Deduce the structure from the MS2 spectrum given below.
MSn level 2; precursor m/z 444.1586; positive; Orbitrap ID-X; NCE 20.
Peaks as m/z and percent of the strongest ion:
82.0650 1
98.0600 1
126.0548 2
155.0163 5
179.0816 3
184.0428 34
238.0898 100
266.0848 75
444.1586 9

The [M+H]+ assignment implies a neutral mass of 444.1586 - 1.0073 = 443.1513 Da.
Of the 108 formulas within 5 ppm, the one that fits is C22H25N3O5S (-0.4 ppm, RDBE 12).
The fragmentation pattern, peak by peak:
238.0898 C12H16NO2S+, loss of C10H10N2O3
184.0428 C8H10NO2S+, loss of C14H16N2O3
155.0163 C7H7O2S+, loss of C15H19N3O3
So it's COc1cccc(-c2noc(C3CCN(S(=O)(=O)c4ccc(C)cc4)CC3)n2)c1OC, which fits C22H25N3O5S.
